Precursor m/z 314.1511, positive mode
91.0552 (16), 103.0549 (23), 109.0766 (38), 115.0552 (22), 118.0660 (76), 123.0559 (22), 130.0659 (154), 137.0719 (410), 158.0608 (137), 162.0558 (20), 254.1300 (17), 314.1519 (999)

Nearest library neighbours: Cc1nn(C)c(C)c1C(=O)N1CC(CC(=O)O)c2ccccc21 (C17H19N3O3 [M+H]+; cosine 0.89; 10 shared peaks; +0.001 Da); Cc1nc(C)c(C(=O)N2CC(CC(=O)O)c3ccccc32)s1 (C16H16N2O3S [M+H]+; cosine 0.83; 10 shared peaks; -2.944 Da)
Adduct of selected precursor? [M+H]+
Which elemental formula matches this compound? C17H19N3O3
What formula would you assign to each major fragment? 158.0608 C10H8NO+; 137.0719 C7H9N2O+; 130.0659 C9H8N+; 118.0660 C8H8N+; 109.0766 C6H9N2+
Tentative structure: C(=O)(O)CC1CN(C(=O)c2cc(CC)nn2C)c2ccccc21
Instrument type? Bruker timsTOF Pro 2
Collision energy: 20/40/60 eV combined
